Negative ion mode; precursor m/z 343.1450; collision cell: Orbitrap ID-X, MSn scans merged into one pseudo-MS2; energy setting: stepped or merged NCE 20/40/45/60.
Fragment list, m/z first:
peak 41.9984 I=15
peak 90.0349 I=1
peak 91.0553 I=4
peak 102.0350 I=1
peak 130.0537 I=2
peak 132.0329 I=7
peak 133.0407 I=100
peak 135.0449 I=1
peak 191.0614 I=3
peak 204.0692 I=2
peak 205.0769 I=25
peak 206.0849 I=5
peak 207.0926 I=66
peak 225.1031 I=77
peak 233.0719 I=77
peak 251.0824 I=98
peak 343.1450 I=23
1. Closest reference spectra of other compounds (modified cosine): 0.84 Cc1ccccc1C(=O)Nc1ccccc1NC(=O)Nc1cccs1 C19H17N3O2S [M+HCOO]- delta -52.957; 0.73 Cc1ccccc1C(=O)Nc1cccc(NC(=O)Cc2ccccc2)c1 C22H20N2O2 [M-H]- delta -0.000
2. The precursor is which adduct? [M-H]-
3. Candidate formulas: C22H20N2O2 (-0.6 ppm), C14H24N4O4S (+1.3 ppm), C17H23F3N2S (-3.3 ppm); 31 CHNOPSFCl formulas within 5 ppm
4. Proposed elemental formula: C22H20N2O2
5. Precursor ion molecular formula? C22H19N2O2-
6. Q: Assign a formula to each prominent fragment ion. 251.0824 C15H11N2O2-; 233.0719 C15H9N2O-; 225.1031 C14H13N2O-; 207.0926 C14H11N2-; 133.0407 C7H5N2O-
7. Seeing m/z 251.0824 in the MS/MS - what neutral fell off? C7H8
8. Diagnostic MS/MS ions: 41.9984 = cyanate
9. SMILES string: c1(C)ccccc1C(=O)Nc1ccccc1NC(=O)c1ccccc1C
